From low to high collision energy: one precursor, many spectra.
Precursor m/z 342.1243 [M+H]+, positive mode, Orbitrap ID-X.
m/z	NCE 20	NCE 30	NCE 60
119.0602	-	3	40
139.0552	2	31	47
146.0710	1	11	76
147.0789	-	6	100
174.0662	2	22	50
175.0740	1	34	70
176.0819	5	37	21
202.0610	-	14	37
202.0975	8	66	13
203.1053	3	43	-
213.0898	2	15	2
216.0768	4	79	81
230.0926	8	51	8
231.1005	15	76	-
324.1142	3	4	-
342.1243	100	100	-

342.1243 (C18H17FN3O3+) is most intense at low collision energy but is overtaken by 147.0789 (C8H9N3+) at high collision energy.
{"fragments": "230.0926 C12H12N3O2+; 216.0768 C11H10N3O2+; 203.1053 C11H13N3O+; 202.0975 C11H12N3O+; 202.0610 C10H8N3O2+; 176.0819 C9H10N3O+; 175.0740 C9H9N3O+; 174.0662 C9H8N3O+", "formula": "C18H16FN3O3", "smiles": "Cc1nc2ccccn2c(=O)c1NC(=O)C(C)Oc1ccccc1F"}
